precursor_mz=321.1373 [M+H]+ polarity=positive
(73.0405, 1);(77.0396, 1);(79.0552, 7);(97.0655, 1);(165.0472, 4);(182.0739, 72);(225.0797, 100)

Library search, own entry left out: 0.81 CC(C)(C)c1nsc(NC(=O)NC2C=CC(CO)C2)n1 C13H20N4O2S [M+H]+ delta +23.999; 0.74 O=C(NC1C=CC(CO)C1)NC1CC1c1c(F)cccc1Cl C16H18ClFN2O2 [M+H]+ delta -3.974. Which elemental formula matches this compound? C17H21ClN2O2. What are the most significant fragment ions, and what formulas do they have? 225.0797 C11H14ClN2O+, 182.0739 C10H13ClN+, 79.0552 C6H7+. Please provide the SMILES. O=C(NCC1(c2ccccc2Cl)CC1)NC1C=CC(CO)C1. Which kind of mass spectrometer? Bruker timsTOF Pro 2. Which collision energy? 20 eV. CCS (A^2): 170.7.
